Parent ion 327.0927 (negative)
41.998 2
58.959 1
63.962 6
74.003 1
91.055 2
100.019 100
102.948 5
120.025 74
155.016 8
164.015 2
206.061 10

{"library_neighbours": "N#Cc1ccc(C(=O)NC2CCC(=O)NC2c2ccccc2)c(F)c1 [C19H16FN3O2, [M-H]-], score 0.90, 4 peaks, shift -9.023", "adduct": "[M-H]-", "candidate_formulas": "C24H12N2 (-0.2 ppm), C21H13FN2O (-3.7 ppm), C11H17ClN8S (+4.4 ppm); 31 CHNOPSFCl formulas within 5 ppm", "formula": "C21H13FN2O", "precursor_ion": "C21H12FN2O-", "fragments": "206.061 C14H8NO-; 120.025 C7H3FN-; 100.019 C7H2N-", "rdbe": "16", "name": "4-cyano-N-(9H-fluoren-2-yl)-2-fluorobenzamide", "smiles": "c1ccc2c(c1)Cc1cc(NC(=O)c3ccc(C#N)cc3F)ccc1-2", "instrument": "Orbitrap ID-X", "collision_energy": "NCE 60"}
